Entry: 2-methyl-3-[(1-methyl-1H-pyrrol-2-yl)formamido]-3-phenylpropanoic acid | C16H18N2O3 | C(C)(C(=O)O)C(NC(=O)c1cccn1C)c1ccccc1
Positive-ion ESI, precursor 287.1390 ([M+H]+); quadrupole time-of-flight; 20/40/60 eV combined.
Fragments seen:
strong (>30%): 108.045 [C6H6NO+]
medium (5-30%): 79.055 [C6H7+] 80.050 [C5H6N+] 82.066 [C5H8N+] 107.050 125.072 [C6H9N2O+] 213.103 [C13H13N2O+]
weak (<5%): 77.040 [C6H5+] 91.055 [C7H7+] 106.066 [C7H8N+] 162.092 [C10H12NO+]
